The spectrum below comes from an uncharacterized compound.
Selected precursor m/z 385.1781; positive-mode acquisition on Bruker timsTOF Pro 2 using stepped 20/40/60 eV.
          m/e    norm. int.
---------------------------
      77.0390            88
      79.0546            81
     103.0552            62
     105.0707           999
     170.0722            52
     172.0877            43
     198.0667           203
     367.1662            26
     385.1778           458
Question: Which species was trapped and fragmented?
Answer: [M+H]+
Question: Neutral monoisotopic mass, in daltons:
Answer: 384.1699
Question: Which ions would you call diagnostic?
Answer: 77.0390 = phenyl
Question: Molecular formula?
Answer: C22H20N6O
Question: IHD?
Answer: 16
Question: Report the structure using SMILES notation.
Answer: Cc1ccccc1Cn1ccc(NC(=O)c2ccc(Nc3ncccn3)cc2)n1
